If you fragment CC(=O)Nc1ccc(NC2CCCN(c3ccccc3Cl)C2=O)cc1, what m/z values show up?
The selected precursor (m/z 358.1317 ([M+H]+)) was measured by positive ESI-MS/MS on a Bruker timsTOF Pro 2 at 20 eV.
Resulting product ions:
m/z=150.079, I=112
m/z=180.058, I=683
m/z=189.103, I=21
m/z=203.118, I=999
m/z=231.113, I=93
m/z=330.137, I=66
m/z=340.122, I=78
m/z=358.132, I=356
Collision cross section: 190.1
